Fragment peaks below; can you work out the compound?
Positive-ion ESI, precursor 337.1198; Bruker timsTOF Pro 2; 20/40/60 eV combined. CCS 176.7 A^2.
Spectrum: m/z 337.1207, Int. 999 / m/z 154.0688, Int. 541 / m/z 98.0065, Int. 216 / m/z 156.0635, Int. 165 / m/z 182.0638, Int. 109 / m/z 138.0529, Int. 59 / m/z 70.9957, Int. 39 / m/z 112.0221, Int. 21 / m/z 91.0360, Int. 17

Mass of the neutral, [M+H]+ basis: 337.1198 - 1.0073 = 336.1125 Da
Elemental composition C14H19F3N2O2S (+1.8 ppm, RDBE 5), picked from 80 formulas within 10 ppm.
How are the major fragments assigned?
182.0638 C9H12NOS+, loss of C5H8F3NO
156.0635 C5H9F3NO+, loss of C9H11NOS
154.0688 C8H12NS+, loss of C6H8F3NO2
138.0529 C5H7F3N+, loss of C9H13NO2S
These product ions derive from CC(C)(C)c1nc(CC(=O)N2CCC(O)(C(F)(F)F)C2)cs1, molecular formula C14H19F3N2O2S.
